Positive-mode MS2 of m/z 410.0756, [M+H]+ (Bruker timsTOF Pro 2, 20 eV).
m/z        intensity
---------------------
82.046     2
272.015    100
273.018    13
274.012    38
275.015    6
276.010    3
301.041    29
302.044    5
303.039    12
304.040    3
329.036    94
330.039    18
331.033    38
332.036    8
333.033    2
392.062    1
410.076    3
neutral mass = 409.0675
formula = C15H18ClF2N3O4S
smiles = O=C(CNC(=O)c1cc(S(=O)(=O)N2CCCC2)ccc1Cl)NCC(F)F
